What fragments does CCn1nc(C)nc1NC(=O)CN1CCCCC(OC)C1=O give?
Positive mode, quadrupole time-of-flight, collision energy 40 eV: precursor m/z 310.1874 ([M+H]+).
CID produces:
127.0982(1000) (C5H11N4+)
128.1070(864) (C7H14NO+)
184.0972(566) (C9H14NO3+)
98.0969(530) (C6H12N+)
99.0669(471) (C3H7N4+)
96.0812(164) (C6H10N+)
156.1022(140) (C8H14NO2+)
153.0782(37) (C6H9N4O+)
152.0708(26) (C8H10NO2+)
124.0760(24) (C7H10NO+)
79.0546(23) (C6H7+)
106.0657(22) (C7H8N+)
138.0914(22) (C8H12NO+)
CCS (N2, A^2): 172.3
